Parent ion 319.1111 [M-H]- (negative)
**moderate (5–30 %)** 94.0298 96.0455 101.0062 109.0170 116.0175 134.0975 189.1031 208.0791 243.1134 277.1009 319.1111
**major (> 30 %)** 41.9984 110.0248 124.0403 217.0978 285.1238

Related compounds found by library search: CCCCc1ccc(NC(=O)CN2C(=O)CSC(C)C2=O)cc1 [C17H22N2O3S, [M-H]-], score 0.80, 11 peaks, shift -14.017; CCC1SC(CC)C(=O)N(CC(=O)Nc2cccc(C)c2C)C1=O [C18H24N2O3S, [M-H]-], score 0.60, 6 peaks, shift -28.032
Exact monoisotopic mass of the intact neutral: 320.1195
MolecularFormula: C16H20N2O3S
What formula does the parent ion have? C16H19N2O3S-
Functional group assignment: amide, imide, thioether, benzene ring
Give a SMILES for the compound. Cc1cc(C)c(NC(=O)CN2C(=O)CSC(C)C2=O)c(C)c1
Which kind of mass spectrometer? Orbitrap ID-X, MSn scans merged into one pseudo-MS2
Which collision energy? stepped or merged NCE 20/30/40/60
